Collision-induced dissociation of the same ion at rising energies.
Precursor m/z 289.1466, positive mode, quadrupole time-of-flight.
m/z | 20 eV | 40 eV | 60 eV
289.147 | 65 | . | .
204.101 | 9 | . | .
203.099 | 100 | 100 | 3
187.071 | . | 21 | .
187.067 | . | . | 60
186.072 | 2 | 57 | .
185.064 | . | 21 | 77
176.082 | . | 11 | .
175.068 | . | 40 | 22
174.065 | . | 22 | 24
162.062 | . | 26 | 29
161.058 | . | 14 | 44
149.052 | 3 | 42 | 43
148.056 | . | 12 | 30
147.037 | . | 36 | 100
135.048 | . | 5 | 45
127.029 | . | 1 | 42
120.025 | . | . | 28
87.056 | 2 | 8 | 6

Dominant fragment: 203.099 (C12H12FN2+) at low energy, 147.037 (C8H4FN2+) at high energy.
What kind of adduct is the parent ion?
[M+H]+
Interpreted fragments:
203.099 C12H12FN2+, 187.067 C11H8FN2+, 186.072 C12H9FN+, 185.064 C12H8FN+, 175.068 C10H8FN2+, 149.052 C8H6FN2+, 148.056 C9H7FN+, 147.037 C8H4FN2+
Anyone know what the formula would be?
C15H17FN4O
Molecular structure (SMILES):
N#Cc1c(F)cccc1N1CCCC(N2CCNC2=O)C1
Which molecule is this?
2-fluoro-6-[3-(2-oxoimidazolidin-1-yl)piperidin-1-yl]benzonitrile
